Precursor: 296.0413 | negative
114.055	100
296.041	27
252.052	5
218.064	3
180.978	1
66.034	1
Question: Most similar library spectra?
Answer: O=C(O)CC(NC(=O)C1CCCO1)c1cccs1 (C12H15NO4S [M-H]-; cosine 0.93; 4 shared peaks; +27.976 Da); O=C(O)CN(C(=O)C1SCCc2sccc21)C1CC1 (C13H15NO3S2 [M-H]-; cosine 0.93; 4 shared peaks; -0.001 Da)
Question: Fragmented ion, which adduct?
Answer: [M-H]-
Question: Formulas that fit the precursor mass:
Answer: C12H10F2N3O2P (+2.4 ppm), C13H15NO3S2 (-2.6 ppm), C7H11F4NO7 (+4.8 ppm); 23 CHNOPSFCl formulas within 5 ppm
Question: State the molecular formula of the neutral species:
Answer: C13H15NO3S2
Question: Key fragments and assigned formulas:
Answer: 252.052 C12H14NOS2-, 114.055 C5H8NO2-
Question: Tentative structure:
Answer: c1cc2c(s1)CCSC2C(=O)N1CCCC1C(=O)O
Question: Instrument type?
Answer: Orbitrap ID-X
Question: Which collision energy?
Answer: NCE 20/30/60 merged
